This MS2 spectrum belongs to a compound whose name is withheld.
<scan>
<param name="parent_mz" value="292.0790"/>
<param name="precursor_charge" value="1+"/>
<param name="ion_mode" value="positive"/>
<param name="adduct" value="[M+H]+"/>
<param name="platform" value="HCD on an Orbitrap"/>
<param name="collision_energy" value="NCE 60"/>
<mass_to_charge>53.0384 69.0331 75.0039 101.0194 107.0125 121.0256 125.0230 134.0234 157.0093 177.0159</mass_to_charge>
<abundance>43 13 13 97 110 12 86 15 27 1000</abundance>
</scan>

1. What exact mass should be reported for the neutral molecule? 291.0718
2. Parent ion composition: C12H13F3NO4+
3. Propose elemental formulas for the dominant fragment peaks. 177.0159 C7H4F3O2+, 125.0230 C6H5O3+, 107.0125 C6H3O2+, 101.0194 C5H3F2+, 53.0384 C4H5+
4. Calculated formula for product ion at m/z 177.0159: C7H4F3O2+
5. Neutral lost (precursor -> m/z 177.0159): C5H9NO2
6. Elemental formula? C12H12F3NO4
7. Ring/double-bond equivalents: 6
8. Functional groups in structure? carboxylic acid; amide; furan; trifluoromethyl
9. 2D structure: Cc1occ(C(F)(F)F)c1C(=O)NCC1(C(=O)O)CC1
